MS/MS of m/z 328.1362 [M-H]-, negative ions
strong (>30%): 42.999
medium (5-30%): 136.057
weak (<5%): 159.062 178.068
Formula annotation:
C17H20BNO5
What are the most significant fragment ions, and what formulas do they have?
159.062 C9H8BO2-, 136.057 C6H7BNO2-, 42.999 BO2-
RDBE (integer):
9
Suggested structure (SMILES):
O=C(NC(Cc1coc2ccccc12)B(O)O)C1CC2CCC1O2
Instrument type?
Orbitrap ID-X
Energy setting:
60% (normalized)
